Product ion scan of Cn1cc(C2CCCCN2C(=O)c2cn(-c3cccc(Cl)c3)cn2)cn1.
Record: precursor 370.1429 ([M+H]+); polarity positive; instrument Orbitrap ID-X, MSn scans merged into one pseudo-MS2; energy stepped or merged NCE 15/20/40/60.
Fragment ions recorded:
93.0571  2; 95.0602  6; 108.0806  3; 121.0758  2;
138.0103  3; 142.0524  2; 149.1071  100; 150.0103  8;
177.0213  2; 205.0168  2; 222.0430  9; 223.0268  61;
288.0901  7; 370.1426  2
